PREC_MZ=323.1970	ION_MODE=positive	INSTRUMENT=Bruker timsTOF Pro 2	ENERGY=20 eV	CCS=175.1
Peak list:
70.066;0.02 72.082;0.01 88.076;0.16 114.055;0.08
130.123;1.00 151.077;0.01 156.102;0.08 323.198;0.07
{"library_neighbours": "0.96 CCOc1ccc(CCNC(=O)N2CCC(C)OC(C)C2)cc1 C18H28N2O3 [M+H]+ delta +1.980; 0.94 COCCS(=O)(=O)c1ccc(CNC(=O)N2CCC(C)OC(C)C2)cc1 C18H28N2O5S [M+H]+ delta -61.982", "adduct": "[M+H]+", "formula": "C17H26N2O4", "groups": "phenol; methoxy; urea; benzene ring", "smiles": "COc1cc(CCNC(=O)N2CCC(C)OC(C)C2)ccc1O", "name": "rac-(2R,7S)-N-[2-(4-hydroxy-3-methoxyphenyl)ethyl]-2,7-dimethyl-1,4-oxazepane-4-carboxamide"}
